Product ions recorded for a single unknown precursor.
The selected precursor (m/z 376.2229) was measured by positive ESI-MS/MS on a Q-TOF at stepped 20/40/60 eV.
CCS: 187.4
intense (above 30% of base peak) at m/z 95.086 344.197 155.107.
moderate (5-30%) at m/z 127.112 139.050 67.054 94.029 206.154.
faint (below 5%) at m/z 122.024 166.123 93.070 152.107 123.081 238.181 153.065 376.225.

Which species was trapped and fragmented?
[M+H]+
Give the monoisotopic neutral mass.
375.2158
Assign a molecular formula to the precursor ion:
C20H30N3O4+
Which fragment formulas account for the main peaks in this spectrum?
344.197 C19H26N3O3+, 155.107 C9H15O2+, 95.086 C7H11+
Give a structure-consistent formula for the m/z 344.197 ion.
C19H26N3O3+
Losses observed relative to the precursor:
CH4O (methanol) to 344.197
Suggest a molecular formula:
C20H29N3O4
In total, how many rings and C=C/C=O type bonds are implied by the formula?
8
Which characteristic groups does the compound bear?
amide; methoxy; pyridine; piperidine
Q: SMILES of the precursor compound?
COCCC1(C(=O)N2CCC(Oc3ccnc(C(N)=O)c3)CC2)CCCC1
